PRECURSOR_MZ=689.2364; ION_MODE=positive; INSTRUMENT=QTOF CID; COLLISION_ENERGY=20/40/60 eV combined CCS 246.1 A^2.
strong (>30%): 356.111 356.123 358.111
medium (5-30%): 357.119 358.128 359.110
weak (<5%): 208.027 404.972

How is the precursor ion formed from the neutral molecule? [2M+Na]+
What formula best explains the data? C17H20ClN3O2
Functional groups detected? amide, benzene ring, piperidine, aryl chloride
Any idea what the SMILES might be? Cc1noc(C2CCCN(C(=O)CCc3ccccc3Cl)C2)n1
